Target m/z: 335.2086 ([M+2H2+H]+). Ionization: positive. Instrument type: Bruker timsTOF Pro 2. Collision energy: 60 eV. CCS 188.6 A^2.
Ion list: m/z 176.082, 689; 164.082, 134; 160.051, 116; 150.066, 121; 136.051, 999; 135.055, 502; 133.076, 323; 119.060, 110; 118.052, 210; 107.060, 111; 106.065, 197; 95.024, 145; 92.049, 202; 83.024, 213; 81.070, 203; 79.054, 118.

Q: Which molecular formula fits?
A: C17H22N4O3
Q: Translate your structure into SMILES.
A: Cc1ccc(CNC(=O)C2CCCOC2c2cn[nH]c2)c(=O)n1C
